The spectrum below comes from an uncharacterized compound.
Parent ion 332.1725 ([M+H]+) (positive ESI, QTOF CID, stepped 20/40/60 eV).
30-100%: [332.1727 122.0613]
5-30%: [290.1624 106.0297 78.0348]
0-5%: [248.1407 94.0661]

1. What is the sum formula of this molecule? C16H21N5O3
2. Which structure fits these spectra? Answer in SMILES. COc1ccc(CN2CCC(NC(C)=O)(c3nc(C)no3)C2)nc1
